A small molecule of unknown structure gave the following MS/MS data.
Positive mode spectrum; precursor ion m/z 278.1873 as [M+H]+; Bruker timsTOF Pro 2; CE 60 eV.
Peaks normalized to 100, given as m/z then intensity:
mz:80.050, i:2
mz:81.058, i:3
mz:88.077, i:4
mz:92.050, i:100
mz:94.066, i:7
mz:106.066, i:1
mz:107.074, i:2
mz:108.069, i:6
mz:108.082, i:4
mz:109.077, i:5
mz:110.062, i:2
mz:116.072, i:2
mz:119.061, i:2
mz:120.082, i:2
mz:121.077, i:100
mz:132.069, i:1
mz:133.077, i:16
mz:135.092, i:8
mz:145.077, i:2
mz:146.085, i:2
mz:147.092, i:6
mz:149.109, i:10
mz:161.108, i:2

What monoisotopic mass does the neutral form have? 277.1790
Elemental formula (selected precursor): C15H24N3O2+
Identify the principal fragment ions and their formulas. 149.109 C9H13N2+, 135.092 C8H11N2+, 133.077 C8H9N2+, 121.077 C7H9N2+, 92.050 C6H6N+
Propose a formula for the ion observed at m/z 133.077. C8H9N2+
From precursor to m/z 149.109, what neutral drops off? C6H11NO2
Formula: C15H23N3O2
Calculate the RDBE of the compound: 6
Predicted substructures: ester; tertiary amine; aniline nitrogen; pyridine
Canonical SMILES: CCOC(=O)CN1CCCN(c2cc(C)ccn2)CC1
Which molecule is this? ethyl 2-[4-(4-methylpyridin-2-yl)-1,4-diazepan-1-yl]acetate
